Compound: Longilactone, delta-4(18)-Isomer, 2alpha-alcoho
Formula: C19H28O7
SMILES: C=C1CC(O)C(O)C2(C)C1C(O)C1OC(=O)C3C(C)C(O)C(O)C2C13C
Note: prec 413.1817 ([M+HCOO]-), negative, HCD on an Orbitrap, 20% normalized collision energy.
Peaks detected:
large: 367.1735 | medium: 44.9978 | small: 349.1631, 365.1581, 413.1792
